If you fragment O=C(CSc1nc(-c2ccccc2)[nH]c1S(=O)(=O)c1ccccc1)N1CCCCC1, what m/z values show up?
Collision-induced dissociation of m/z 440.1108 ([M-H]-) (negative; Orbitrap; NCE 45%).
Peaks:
productMz <- c(147.0150, 202.0207, 214.0206, 220.9849, 249.0492, 266.0517, 314.0190, 355.0216)
intensity <- c(2, 9, 64, 10, 100, 2, 7, 15)
